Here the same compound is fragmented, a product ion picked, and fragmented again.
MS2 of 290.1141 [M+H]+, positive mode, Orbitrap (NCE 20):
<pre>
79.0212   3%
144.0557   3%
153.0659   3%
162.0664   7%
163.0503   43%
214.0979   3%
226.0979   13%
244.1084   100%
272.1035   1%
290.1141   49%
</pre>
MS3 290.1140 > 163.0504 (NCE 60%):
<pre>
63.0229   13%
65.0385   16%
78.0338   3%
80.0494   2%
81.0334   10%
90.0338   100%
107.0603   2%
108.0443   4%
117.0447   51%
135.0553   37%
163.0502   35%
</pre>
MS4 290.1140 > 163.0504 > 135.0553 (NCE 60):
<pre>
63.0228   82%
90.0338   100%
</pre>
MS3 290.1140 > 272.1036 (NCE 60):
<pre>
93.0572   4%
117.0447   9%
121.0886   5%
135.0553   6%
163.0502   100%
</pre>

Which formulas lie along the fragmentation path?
C14H16N3O4+ -(H2O)-> C14H14N3O3+
FORMULA: C14H15N3O4
SMILES: O=C(NC1(C(=O)O)CCOCC1)c1cn2ccccc2n1
